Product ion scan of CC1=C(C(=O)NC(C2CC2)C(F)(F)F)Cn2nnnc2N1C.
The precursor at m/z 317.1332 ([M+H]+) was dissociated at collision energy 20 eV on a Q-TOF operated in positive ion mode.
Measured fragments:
above 30% of base peak: 122.0720 124.0876 178.0732 [C7H8N5O+] 317.1340 [C12H16F3N6O+]
5-30%: 138.0674 150.0669 249.1217 [C11H16F3N2O+] 289.1279
CCS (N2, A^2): 172.3
